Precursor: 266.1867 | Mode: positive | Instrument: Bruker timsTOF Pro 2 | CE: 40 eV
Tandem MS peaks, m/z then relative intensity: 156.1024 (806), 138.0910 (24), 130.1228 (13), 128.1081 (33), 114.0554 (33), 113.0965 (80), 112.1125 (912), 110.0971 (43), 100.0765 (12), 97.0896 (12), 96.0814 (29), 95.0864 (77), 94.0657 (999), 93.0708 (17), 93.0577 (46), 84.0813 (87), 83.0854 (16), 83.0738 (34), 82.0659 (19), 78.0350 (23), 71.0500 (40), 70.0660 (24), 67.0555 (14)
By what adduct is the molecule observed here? [M+H]+
Best-fit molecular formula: C14H23N3O2
What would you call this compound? 2-ethyl-2-(hydroxymethyl)-N-[(1-methyl-1H-pyrrol-2-yl)methyl]pyrrolidine-1-carboxamide
Structure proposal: C(=O)(NCc1cccn1C)N1CCCC1(CC)CO
